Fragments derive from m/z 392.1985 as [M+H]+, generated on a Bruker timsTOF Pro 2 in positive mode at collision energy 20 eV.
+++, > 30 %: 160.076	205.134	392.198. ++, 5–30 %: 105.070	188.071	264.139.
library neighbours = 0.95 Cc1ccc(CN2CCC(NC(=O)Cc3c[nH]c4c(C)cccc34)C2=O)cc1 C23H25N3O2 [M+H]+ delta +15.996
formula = C23H25N3O3
smiles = COc1ccc2[nH]cc(CC(=O)NC3CCN(Cc4ccc(C)cc4)C3=O)c2c1
